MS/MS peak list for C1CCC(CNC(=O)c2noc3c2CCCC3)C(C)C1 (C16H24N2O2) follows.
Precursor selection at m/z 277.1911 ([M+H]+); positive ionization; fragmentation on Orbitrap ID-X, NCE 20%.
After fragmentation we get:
| m/z | rel. int. | ion |
|---|---|---|
| 69.0698 | 25 | C5H9+ |
| 72.0805 | 4 | C4H10N+ |
| 111.1168 | 10 | C8H15+ |
| 122.0601 | 2 | C7H8NO+ |
| 124.0756 | 2 | C7H10NO+ |
| 167.0816 | 81 | C8H11N2O2+ |
| 277.1914 | 100 | C16H25N2O2+ |
